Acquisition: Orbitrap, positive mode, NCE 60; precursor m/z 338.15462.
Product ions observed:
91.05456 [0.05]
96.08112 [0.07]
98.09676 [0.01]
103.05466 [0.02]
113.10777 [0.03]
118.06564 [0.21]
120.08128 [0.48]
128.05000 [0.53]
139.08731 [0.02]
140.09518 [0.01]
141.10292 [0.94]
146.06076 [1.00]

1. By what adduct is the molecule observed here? [M+H]+
2. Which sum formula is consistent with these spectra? C16H23N3O3S
3. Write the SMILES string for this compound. CS(=O)(=O)NCC1CCCCN1C(=O)N1CCc2ccccc21
